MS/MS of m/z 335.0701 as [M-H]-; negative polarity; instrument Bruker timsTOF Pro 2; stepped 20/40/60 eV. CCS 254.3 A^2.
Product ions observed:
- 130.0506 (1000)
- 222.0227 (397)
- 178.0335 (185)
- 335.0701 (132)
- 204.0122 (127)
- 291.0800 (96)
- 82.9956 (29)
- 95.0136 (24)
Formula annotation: C15H16N2O5S. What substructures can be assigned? carboxylic acid, amide, morpholine, thiophene. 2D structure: Cc1oc(-c2cccs2)nc1CC(=O)N1CCOCC1C(=O)O.
